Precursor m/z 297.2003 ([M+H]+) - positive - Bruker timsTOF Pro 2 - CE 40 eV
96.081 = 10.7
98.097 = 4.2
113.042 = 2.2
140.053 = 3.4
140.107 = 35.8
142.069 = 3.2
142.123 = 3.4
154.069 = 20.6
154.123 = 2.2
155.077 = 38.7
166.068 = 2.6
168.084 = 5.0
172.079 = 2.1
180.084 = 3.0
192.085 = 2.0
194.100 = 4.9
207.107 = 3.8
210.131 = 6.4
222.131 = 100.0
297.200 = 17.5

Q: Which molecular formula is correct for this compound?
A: C16H28N2OS
Q: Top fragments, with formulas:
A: 222.131 C13H20NS+, 155.077 C8H13NS+, 140.107 C8H14NO+
Q: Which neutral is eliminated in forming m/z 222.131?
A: C3H9NO
Q: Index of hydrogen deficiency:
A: 4
Q: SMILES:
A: CC(C)(C)c1csc(CC2CCN(CCCO)CC2)n1
